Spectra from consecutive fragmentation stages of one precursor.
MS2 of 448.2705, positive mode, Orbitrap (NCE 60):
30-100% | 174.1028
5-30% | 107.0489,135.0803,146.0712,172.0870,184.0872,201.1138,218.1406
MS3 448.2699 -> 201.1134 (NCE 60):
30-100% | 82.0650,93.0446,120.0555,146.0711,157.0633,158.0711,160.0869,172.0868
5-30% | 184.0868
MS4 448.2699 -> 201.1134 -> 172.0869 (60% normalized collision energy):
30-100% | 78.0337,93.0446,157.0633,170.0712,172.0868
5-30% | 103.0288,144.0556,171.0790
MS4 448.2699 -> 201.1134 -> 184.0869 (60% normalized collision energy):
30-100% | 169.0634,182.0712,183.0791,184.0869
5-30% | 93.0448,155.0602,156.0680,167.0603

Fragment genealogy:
C26H34N5O2+ -(C15H21NO2)-> C11H13N4+ -(CH3N)-> C10H10N3+
C26H34N5O2+ -(C15H21NO2)-> C11H13N4+ -(H3N)-> C11H10N3+
adduct: [M+H]+
formula: C26H33N5O2
class: Benzenoids / Benzene and substituted derivatives
name: 1-[3'-(CYCLOPENTYLAMINO)-1'H-SPIRO[PIPERIDINE-4,2'-PYRIDO[2,3-B]PYRAZIN]-1-YL]-2-(4-ETHOXYPHENYL)ETHAN-1-ONE
smiles: CCOc1ccc(CC(=O)N2CCC3(CC2)Nc2cccnc2N=C3NC2CCCC2)cc1
